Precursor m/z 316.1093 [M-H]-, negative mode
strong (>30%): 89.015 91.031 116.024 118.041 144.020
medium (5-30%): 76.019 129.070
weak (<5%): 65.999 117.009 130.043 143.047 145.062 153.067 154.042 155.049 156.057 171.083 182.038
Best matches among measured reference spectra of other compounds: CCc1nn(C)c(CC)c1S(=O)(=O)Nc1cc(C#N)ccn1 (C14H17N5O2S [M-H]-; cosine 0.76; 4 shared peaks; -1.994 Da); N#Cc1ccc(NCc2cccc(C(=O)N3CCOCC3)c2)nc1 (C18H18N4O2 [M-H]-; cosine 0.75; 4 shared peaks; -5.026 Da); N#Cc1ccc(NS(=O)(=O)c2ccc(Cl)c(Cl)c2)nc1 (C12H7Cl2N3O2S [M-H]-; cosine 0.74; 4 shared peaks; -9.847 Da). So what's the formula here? C19H15N3O2. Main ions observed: 144.020 C7H2N3O-; 118.041 C6H4N3-; 91.031 C5H3N2-. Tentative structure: CCc1ccc(-c2ccc(C(=O)Nc3ccc(C#N)cn3)o2)cc1. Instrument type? Bruker timsTOF Pro 2. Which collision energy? 60 eV. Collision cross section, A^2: 185.7.
